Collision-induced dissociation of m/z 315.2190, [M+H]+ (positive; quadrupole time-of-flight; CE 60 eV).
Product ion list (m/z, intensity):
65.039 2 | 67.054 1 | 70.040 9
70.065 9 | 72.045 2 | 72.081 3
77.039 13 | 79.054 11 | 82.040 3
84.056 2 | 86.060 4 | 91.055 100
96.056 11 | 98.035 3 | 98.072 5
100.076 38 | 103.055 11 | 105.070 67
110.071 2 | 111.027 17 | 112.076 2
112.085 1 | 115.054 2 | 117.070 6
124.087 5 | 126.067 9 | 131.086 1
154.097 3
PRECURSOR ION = C18H27N4O+
FORMULA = C18H26N4O
RDBE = 8
GROUPS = tertiary amine; benzene ring; morpholine
SMILES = CCn1cnnc1C1CN(CCC(C)c2ccccc2)CCO1
NAME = 2-(4-ethyl-4H-1,2,4-triazol-3-yl)-4-(3-phenylbutyl)morpholine
